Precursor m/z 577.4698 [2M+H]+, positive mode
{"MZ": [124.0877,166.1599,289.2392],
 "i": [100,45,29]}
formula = C17H28N4
smiles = CC1=CCCC(C)C1CNC(C)c1nnc2n1CCCC2
instrument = Bruker timsTOF Pro 2
collision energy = 40 eV
ccs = 252.7
